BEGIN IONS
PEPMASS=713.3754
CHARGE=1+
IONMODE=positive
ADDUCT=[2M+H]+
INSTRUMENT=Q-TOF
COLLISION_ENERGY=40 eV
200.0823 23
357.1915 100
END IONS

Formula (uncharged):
C19H24N4O3
Identify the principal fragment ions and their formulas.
357.1915 C19H25N4O3+, 200.0823 C11H10N3O+
Determine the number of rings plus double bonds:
10
Report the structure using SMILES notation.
O=C(O)CCC1CCCN(C(=O)CCc2nncn2-c2ccccc2)C1
